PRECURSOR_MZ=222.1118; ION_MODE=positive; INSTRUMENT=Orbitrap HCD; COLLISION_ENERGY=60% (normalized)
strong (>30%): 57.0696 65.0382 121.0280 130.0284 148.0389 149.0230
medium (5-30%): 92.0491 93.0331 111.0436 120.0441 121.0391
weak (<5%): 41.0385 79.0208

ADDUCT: [M+H]+
FORMULA: C12H15NO3
SMILES: CC(C)(C)NC(=O)c1ccccc1C(=O)O
NAME: 2-(tert-butylcarbamoyl)benzoic acid
